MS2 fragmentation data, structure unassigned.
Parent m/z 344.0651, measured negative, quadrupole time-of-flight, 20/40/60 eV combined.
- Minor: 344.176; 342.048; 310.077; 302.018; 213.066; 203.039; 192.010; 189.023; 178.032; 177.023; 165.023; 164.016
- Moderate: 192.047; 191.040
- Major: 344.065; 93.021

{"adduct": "[M-H]-", "neutral_mass": "345.0718", "precursor_ion": "C15H14N5OS2-", "fragments": "302.018 C12H8N5OS2-; 165.023 C6H5N4S-", "formula": "C15H15N5OS2", "rdbe": "11", "groups": "amide, thiophene, thiazole", "smiles": "s1cccc1CN(CC=C)C(=O)c1sc(-c2nnc[nH]2)nc1C", "name": "4-methyl-N-(prop-2-en-1-yl)-N-[(thiophen-2-yl)methyl]-2-(4H-1,2,4-triazol-3-yl)-1,3-thiazole-5-carboxamide"}
